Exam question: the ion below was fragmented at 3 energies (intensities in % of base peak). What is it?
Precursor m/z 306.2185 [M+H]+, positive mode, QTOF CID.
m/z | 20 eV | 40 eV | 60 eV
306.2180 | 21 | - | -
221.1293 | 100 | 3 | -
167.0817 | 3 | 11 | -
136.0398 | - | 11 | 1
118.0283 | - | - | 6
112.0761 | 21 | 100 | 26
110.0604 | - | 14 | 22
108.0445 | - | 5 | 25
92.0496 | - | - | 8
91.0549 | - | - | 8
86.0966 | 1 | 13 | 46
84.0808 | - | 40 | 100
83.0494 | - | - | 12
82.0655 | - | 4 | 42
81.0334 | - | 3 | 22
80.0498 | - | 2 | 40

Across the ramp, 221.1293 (C12H17N2O2+) is the base peak at the low end and 84.0808 (C5H10N+) at the high end.
Formula: C17H27N3O2. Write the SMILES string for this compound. CN(C(=O)NCC(c1ccco1)N1CCCCC1)C1CCC1.
